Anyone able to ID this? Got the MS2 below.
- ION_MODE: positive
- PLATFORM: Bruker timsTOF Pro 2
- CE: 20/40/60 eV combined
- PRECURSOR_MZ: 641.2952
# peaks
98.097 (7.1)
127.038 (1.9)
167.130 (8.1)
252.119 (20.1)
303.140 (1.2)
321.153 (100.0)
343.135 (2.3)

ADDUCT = [2M+H]+
FORMULA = C16H18F2N4O
SMILES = c1ncnn1CC1CCCN(C(=O)Cc2c(F)cccc2F)C1
